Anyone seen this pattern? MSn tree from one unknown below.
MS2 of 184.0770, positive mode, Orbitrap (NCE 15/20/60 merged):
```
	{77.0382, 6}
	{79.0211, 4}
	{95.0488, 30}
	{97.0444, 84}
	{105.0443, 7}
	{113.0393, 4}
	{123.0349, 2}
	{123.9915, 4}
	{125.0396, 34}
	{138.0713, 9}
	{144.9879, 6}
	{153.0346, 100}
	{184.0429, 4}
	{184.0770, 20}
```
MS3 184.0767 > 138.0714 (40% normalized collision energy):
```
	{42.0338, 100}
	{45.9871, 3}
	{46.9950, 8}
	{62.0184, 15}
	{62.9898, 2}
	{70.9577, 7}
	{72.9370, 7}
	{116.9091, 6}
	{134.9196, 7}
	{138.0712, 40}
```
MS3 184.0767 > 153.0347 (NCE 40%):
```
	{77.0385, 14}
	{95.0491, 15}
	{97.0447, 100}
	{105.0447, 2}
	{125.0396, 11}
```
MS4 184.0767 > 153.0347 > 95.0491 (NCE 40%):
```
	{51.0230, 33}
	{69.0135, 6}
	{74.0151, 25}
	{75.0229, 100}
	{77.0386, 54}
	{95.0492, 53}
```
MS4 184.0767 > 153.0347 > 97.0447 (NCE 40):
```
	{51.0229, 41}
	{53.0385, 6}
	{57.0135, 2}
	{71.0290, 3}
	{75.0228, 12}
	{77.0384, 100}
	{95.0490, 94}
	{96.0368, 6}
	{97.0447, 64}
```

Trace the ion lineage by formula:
C9H11FNO2+ -(CH2O2)-> C8H9FN+
C9H11FNO2+ -(CH5N)-> C8H6FO2+ -(C2O2)-> C6H6F+
How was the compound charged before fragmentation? [M+H]+
Molecular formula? C9H10FNO2
Putative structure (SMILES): CNC(C(=O)O)c1ccc(F)cc1
